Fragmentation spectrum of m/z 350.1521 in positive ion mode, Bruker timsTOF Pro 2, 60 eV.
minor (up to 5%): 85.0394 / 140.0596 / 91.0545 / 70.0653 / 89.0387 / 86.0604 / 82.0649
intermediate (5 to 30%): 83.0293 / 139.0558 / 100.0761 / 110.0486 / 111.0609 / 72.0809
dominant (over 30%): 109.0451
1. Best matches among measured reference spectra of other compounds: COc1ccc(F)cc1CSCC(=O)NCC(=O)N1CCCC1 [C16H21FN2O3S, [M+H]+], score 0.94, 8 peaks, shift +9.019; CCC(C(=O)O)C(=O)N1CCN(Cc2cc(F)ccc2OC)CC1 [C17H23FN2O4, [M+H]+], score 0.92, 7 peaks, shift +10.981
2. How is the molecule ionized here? [M+H]+
3. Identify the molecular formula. C17H20FN3O4
4. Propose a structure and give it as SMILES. COc1ccc(F)cc1CC(=O)N1CC(C)OC(c2nnc(C)o2)C1
5. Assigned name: 2-(5-fluoro-2-methoxyphenyl)-1-[(2R,6R)-2-methyl-6-(5-methyl-1,3,4-oxadiazol-2-yl)morpholin-4-yl]ethan-1-one
